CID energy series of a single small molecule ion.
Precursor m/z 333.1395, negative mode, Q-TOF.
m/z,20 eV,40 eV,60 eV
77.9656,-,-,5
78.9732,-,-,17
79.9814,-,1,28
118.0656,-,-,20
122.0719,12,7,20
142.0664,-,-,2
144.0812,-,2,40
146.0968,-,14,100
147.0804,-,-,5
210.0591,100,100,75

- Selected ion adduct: [M-H]-
- Fragment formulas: 210.0591 C10H12NO2S-; 122.0719 C6H8N3-; 79.9814 H2NO2S-; 78.9732 HNO2S-
- Which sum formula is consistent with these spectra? C16H22N4O2S
- Translate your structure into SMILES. Cc1nc(C(C)(C)NS(=O)(=O)c2ccc3c(c2)CCCC3)n[nH]1
- Title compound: N-[2-(5-methyl-1H-1,2,4-triazol-3-yl)propan-2-yl]-5,6,7,8-tetrahydronaphthalene-2-sulfonamide
